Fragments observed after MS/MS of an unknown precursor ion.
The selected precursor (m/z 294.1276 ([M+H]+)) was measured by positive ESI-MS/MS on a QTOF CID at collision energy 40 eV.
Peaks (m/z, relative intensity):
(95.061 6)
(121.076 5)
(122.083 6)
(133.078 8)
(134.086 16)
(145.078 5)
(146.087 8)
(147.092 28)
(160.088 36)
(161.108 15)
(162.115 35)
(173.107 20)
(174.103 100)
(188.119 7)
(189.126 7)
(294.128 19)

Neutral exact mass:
293.1198
Give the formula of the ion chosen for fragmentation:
C14H20N3O2S+
For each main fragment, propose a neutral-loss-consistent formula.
174.103 C10H12N3+; 173.107 C11H13N2+; 162.115 C10H14N2+; 160.088 C9H10N3+; 147.092 C9H11N2+
Assignment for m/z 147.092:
C9H11N2+
Determine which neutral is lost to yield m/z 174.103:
C4H8O2S
Top-ranked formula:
C14H19N3O2S
Sum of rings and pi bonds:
7
Can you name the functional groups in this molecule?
sulfonamide, pyrrolidine, pyrazole
Please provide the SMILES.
Cn1nccc1C1=CC2CCC(C1)N2S(=O)(=O)C1CC1
